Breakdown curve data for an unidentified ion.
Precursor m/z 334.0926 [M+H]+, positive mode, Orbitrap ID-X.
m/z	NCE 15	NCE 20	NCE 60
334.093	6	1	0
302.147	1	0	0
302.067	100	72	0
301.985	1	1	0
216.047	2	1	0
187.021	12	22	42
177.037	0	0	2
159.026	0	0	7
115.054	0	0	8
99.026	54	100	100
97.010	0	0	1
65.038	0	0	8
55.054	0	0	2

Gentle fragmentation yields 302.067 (C16H16NOS2+) as the main ion, while stronger fragmentation makes 99.026 (C5H7S+) the main ion.
FRAGMENTS	302.067 C16H16NOS2+, 187.021 C11H7OS+, 99.026 C5H7S+
FORMULA	C17H19NO2S2
SMILES	COC1(CNC(=O)c2ccc(-c3ccsc3)cc2)CCSC1
